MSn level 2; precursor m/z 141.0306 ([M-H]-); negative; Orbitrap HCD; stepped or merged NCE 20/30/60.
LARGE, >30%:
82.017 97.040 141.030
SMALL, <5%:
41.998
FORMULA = C5H6N2O3
SMILES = Cn1[nH]cc(C(=O)O)c1=O
NAME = 5-hydroxy-1-methyl-1H-pyrazole-4-carboxylic acid
